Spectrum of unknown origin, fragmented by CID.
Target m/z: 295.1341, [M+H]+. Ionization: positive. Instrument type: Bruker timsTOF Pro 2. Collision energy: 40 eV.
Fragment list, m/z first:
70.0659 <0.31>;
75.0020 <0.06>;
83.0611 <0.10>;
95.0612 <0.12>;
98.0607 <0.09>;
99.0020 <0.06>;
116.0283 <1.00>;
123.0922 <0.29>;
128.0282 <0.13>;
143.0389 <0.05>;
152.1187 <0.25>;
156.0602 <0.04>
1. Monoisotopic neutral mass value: 294.1263
2. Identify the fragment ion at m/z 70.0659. C4H8N+
3. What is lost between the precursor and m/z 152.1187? C4H5N3OS
4. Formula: C12H18N6OS
5. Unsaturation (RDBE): 7
6. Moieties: amide, secondary amine, pyrazole
7. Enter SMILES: Cc1cnn(CC(C)NCC(=O)Nc2nnc(C)s2)c1
